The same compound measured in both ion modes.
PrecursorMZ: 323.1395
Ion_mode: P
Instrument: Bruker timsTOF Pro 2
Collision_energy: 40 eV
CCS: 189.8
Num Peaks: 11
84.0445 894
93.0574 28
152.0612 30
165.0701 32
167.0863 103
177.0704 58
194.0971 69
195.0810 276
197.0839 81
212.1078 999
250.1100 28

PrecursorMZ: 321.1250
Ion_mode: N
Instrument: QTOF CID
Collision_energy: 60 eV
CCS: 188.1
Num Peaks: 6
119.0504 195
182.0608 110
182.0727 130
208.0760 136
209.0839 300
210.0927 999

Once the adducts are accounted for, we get 322.1322 from 323.1395 as [M+H]+, 322.1323 from 321.1250 as [M-H]-.
FORMULA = C19H18N2O3
FRAGMENTS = from the [M-H]- precursor, 210.0927 C14H12NO-; 209.0839 C14H11NO-; 208.0760 C14H10NO-; 182.0727 C13H10O-; 119.0504 C8H7O-
NAME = (2R)-N-[3-(2,3-dihydro-1-benzofuran-5-yl)phenyl]-5-oxopyrrolidine-2-carboxamide
SMILES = O=C1CCC(C(=O)Nc2cccc(-c3ccc4c(c3)CCO4)c2)N1
